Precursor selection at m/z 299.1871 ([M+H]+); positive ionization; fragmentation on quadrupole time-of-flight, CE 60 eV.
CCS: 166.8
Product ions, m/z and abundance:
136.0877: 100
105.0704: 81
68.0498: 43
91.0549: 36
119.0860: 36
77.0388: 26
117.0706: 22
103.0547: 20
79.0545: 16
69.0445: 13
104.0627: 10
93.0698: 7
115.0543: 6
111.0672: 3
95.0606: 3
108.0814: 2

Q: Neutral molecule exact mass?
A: 298.1794
Q: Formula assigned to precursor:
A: C17H23N4O+
Q: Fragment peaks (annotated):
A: 136.0877 C7H10N3+; 105.0704 C8H9+; 68.0498 C4H6N+
Q: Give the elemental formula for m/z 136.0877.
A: C7H10N3+
Q: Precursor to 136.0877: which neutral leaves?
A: C10H13NO
Q: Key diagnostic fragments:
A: 91.0549 = benzyl/tropylium, 77.0388 = phenyl
Q: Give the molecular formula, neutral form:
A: C17H22N4O
Q: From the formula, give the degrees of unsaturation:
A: 9
Q: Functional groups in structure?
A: amide, benzene ring
Q: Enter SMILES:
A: Cc1cccc(CCC(=O)NC2CCCn3nc(C)nc32)c1
